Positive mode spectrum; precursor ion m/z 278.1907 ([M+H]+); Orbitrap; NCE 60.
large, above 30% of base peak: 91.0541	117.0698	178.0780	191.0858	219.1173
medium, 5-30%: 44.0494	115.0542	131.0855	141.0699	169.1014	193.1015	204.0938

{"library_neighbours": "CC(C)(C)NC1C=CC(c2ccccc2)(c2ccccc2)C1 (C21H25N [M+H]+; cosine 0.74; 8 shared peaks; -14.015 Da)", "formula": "C20H23N", "fragments": "219.1173 C17H15+; 204.0938 C16H12+; 191.0858 C15H11+; 178.0780 C14H10+; 141.0699 C11H9+; 131.0855 C10H11+; 117.0698 C9H9+; 91.0541 C7H7+", "rdbe": "10", "smiles": "CNCCCC12CCC(c3ccccc31)c1ccccc12", "name": "maprotiline"}
